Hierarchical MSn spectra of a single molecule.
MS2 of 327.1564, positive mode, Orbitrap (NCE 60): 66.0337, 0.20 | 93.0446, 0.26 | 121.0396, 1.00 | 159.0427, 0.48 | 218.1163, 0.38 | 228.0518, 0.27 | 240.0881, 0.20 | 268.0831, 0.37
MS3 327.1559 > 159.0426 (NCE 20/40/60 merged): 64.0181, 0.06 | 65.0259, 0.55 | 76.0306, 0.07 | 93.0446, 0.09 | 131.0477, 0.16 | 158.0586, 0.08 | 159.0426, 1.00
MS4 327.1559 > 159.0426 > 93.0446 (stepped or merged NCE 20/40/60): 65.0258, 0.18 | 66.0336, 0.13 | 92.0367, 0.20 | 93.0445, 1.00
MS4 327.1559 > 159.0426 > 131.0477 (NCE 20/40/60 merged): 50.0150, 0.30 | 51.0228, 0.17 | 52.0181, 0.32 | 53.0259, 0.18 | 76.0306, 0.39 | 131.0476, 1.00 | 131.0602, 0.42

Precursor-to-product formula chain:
C16H19N6O2+ -(C8H14N3O)-> C8H5N3O+ -(C3NO)-> C5H5N2+
C16H19N6O2+ -(C8H14N3O)-> C8H5N3O+ -(CO)-> C7H5N3+
Question: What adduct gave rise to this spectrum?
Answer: [M+H]+
Question: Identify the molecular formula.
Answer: C16H18N6O2
Question: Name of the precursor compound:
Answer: 2-[7-(3-CYCLOPROPYL-1,2,4-OXADIAZOL-5-YL)-[1,2,4]TRIAZOLO[4,3-A]PYRIDIN-3-YL]-N-(PROPAN-2-YL)ACETAMIDE
Question: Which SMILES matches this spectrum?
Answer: CC(C)NC(=O)Cc1nnc2cc(-c3nc(C4CC4)no3)ccn12
